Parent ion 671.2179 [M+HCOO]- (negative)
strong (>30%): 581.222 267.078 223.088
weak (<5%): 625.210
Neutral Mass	626.2188
Formula	C31H32F2N4O8
Fragments	581.222 C30H31F2N4O6-, 267.078 C15H11N2O3-, 223.088 C14H11N2O-
Smiles	CC(=O)NCC1CN(c2ccc(OCC3(O)CCN(c4cc5c(cc4F)c(=O)c(C(=O)O)cn5C4CC4)CC3)c(F)c2)C(=O)O1
Instrument	Orbitrap ID-X
Collision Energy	NCE 20%
